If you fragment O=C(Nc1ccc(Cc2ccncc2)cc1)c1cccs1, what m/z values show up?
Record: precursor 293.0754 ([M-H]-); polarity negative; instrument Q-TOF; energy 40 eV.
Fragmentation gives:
82.996 1.000 C4H3S-
209.069 0.149
209.076 0.087
136.079 0.052
CCS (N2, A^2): 190.1
